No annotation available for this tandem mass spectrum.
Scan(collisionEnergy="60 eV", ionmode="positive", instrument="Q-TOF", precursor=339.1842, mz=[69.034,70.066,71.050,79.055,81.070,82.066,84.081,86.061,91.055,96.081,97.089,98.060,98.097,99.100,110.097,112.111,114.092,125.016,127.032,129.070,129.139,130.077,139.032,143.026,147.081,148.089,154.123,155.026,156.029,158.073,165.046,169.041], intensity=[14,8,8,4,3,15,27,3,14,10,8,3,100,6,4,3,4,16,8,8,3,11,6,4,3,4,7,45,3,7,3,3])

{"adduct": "[M+H]+", "formula": "C18H27ClN2O2", "smiles": "CNCC1CCCN(C(=O)CCCOc2ccc(Cl)c(C)c2)C1", "name": "4-(4-chloro-3-methylphenoxy)-1-{3-[(methylamino)methyl]piperidin-1-yl}butan-1-one"}
